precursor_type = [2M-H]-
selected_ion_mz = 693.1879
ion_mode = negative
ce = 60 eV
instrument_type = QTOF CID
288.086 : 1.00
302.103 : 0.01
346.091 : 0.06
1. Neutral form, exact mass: 347.0981
2. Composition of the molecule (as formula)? C15H16F3NO5
3. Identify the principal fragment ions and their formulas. 346.091 C15H15F3NO5-
